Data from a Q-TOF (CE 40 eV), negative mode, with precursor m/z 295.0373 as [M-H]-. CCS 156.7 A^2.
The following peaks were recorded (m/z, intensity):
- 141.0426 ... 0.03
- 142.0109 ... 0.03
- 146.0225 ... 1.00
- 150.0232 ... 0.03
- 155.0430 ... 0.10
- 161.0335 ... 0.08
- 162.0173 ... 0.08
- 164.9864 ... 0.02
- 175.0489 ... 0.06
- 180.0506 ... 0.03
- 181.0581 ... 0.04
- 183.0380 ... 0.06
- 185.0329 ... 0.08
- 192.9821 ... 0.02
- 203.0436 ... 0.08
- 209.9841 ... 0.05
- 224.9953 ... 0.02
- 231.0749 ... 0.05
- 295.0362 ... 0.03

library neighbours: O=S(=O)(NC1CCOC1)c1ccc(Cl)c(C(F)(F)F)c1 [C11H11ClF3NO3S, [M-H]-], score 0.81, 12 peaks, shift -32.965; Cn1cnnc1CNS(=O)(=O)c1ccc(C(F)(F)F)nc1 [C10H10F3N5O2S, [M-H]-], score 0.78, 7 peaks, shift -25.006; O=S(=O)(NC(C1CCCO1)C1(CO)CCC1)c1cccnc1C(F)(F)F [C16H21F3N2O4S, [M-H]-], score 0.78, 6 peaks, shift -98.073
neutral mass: 296.0442
formula: C10H11F3N2O3S
fragments: 209.9841 C6H3F3NO2S-, 150.0232 C4H8NO3S-, 146.0225 C6H3F3N-
name: N-(oxolan-3-yl)-6-(trifluoromethyl)pyridine-3-sulfonamide
smiles: O=S(=O)(NC1CCOC1)c1ccc(C(F)(F)F)nc1
